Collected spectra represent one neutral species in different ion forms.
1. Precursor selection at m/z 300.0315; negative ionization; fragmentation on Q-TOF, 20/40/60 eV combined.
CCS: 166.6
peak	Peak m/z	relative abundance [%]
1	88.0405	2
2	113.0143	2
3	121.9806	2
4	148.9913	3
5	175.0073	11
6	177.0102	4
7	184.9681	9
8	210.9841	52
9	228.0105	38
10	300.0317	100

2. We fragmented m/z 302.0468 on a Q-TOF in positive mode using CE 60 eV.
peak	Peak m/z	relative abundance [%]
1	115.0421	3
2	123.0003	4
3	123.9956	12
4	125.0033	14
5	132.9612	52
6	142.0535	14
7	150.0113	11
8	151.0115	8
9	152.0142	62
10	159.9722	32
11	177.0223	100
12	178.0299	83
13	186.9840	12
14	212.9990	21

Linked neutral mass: 301.0388 from 300.0315 as [M-H]-; 301.0395 from 302.0468 as [M+H]+
formula	C12H13Cl2N3O2
fragments	from the [M+H]+ precursor, 212.9990 C9H7Cl2N2+; 186.9840 C7H5Cl2N2+; 177.0223 C9H6ClN2+
smiles	c12cc(Cl)c(Cl)cc1[nH]c(C(C)NC(=O)COC)n2
name	N-[1-(5,6-dichloro-1H-1,3-benzodiazol-2-yl)ethyl]-2-methoxyacetamide
